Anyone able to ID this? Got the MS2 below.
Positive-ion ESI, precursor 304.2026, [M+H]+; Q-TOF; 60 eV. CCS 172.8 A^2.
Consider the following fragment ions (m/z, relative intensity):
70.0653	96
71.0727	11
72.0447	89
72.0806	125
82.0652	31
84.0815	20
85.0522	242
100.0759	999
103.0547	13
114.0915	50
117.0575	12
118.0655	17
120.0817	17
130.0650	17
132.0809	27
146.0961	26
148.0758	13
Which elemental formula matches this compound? C17H25N3O2
Substructure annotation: amide, secondary amine, tertiary amine, benzene ring, morpholine
Name: 1-(2,3-dihydro-1H-indol-1-yl)-2-{[(4-methylmorpholin-2-yl)methyl]amino}propan-1-one
Annotated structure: c1cccc2c1N(C(=O)C(C)NCC1CN(C)CCO1)CC2
